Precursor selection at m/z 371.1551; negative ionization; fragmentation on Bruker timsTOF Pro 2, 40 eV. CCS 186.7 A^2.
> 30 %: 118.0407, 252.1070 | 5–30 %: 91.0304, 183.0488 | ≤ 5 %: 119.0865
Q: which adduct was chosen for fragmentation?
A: [M-H]-
Q: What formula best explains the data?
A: C19H24N4O2S
Q: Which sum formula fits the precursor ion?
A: C19H23N4O2S-
Q: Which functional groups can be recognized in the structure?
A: sulfonamide, benzene ring, pyridine
Q: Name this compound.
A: 2,4,6-trimethyl-N-(1-{[1,2,4]triazolo[4,3-a]pyridin-3-yl}butyl)benzene-1-sulfonamide
Q: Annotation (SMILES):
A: CCCC(NS(=O)(=O)c1c(C)cc(C)cc1C)c1nnc2ccccn12
